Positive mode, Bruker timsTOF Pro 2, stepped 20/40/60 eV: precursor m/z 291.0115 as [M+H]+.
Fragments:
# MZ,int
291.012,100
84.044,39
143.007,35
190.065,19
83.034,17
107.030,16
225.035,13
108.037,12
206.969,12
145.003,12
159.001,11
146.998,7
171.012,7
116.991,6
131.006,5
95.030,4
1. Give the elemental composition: C9H8ClFN4O2S
2. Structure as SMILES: Cc1cc(S(=O)(=O)Nc2nnc[nH]2)c(Cl)cc1F
3. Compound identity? 2-chloro-4-fluoro-5-methyl-N-(4H-1,2,4-triazol-3-yl)benzene-1-sulfonamide
